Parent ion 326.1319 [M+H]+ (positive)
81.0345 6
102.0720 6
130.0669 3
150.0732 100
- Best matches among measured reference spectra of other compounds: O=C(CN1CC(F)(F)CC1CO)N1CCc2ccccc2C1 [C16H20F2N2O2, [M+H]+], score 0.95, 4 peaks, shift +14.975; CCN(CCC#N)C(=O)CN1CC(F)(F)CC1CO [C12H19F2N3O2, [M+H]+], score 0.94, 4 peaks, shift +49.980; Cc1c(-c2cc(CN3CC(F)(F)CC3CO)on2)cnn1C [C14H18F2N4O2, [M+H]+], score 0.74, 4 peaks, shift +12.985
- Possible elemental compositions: C7H19ClF3N7O2 (+1.7 ppm), C15H17F2N3O3 (+2.5 ppm), C13H25FNO3PS (-9.4 ppm), C14H25ClFNO2S (-9.9 ppm); 46 CHNOPSFCl formulas within 10 ppm
- Top-ranked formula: C15H17F2N3O3
- Which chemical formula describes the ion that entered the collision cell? C15H18F2N3O3+
- Identify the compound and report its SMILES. O=C1CN(C(=O)CN2CC(F)(F)CC2CO)c2ccccc2N1
- Compound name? 4-{2-[4,4-difluoro-2-(hydroxymethyl)pyrrolidin-1-yl]acetyl}-1,2,3,4-tetrahydroquinoxalin-2-one
- Instrument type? Bruker timsTOF Pro 2
- Collision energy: 40 eV
